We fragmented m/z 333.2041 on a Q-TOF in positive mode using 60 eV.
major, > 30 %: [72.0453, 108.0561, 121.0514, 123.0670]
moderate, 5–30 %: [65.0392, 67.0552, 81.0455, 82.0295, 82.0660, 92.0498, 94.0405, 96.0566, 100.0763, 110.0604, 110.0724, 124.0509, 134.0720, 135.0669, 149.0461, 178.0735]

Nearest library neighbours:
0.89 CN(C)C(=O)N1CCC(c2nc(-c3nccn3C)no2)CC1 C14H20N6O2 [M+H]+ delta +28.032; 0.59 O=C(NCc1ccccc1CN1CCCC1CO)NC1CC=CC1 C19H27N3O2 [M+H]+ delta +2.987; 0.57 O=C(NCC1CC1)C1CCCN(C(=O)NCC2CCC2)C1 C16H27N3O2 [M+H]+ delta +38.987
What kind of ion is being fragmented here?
[M+H]+
Formula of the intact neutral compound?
C16H24N6O2
Write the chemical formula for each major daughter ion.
149.0461 C6H5N4O+; 123.0670 C5H7N4+; 121.0514 C5H5N4+; 100.0763 C5H10NO+; 82.0660 C5H8N+; 81.0455 C4H5N2+; 72.0453 C3H6NO+; 67.0552 C5H7+
Which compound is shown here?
N,N-diethyl-4-[3-(1-methyl-1H-imidazol-2-yl)-1,2,4-oxadiazol-5-yl]piperidine-1-carboxamide
Output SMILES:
CCN(CC)C(=O)N1CCC(c2nc(-c3nccn3C)no2)CC1
